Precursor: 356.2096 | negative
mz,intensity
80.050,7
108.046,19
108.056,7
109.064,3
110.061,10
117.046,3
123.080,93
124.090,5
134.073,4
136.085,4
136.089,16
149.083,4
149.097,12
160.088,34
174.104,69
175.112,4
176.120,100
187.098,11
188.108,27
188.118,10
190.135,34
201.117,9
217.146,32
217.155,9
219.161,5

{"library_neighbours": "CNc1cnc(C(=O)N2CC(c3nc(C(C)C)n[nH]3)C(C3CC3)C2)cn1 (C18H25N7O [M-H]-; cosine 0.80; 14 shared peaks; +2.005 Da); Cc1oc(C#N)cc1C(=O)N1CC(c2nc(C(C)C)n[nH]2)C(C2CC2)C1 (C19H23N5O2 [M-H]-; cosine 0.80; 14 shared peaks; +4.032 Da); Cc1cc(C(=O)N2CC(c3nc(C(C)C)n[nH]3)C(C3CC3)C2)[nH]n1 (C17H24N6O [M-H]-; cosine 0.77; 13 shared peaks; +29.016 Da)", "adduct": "[M-H]-", "formula": "C19H27N5O2", "groups": "amide, nitrile, pyrrolidine", "smiles": "N1(C(=O)C2(C#N)CCOCC2)CC(c2nc(C(C)C)n[nH]2)C(C2CC2)C1", "instrument": "Bruker timsTOF Pro 2", "collision_energy": "60 eV", "ccs": "190.0"}
